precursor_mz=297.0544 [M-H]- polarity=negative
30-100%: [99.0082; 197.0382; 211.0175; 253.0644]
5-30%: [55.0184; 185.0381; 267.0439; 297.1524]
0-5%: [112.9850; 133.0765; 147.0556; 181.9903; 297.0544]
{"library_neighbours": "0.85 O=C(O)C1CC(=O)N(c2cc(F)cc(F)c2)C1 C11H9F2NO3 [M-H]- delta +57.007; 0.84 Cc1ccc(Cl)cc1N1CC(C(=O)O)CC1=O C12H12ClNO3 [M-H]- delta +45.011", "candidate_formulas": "C13H7FN6O2 (+0.8 ppm), C11H16ClFO6 (-0.9 ppm), C12H14N2O5S (-2.2 ppm), C8H10F4N6S (-2.4 ppm), C10H11ClF4N4 (+2.8 ppm); 31 CHNOPSFCl formulas within 5 ppm", "formula": "C12H14N2O5S", "fragments": "253.0644 C11H13N2O3S-; 211.0175 C8H7N2O3S-; 99.0082 C4H3O3-", "smiles": "C1(C(=O)O)CC(=O)N(c2ccc(S(=O)(=O)NC)cc2)C1", "instrument": "Orbitrap ID-X", "collision_energy": "NCE 30%"}
